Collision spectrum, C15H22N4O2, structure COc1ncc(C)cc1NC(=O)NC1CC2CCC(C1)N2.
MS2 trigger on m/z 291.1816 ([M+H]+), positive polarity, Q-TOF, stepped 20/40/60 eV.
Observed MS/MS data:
291.1814, 100 "C15H23N4O2+"; 274.1562, 100 "C15H20N3O2+"; 208.1091, 11 "C10H14N3O2+"; 182.0938, 9 "C8H12N3O2+"; 165.0670, 63 "C8H9N2O2+"; 150.0427, 36 "C7H6N2O2+"; 139.0875, 83 "C7H11N2O+"; 127.1239, 35 "C7H15N2+"; 124.0631, 79 "C6H8N2O+"; 110.0969, 69 "C7H12N+"; 96.0677, 7 "C5H8N2+"; 93.0706, 35 "C7H9+"; 91.0544, 26 "C7H7+"; 84.0811, 10 "C5H10N+"; 77.0389, 27 "C6H5+"; 67.0539, 13 "C5H7+"
